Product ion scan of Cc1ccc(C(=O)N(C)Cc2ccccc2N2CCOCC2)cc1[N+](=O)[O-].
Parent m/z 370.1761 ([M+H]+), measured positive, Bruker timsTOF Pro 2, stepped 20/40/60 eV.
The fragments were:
strong (>30%): 176.108
medium (5-30%): 370.177 164.035 146.097 148.113 118.066 120.082 131.074
weak (<5%): 207.077 91.055 132.082 117.058 133.089 118.042 130.066 147.032
